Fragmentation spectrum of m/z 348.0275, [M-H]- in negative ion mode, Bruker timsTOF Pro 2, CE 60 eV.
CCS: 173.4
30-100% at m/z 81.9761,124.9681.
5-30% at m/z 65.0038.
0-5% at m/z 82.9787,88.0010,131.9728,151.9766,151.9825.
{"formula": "C12H10F3N3O4S", "smiles": "c1(C(F)(F)F)csc(C(CC)NC(=O)c2ccc([N+](=O)[O-])o2)n1"}
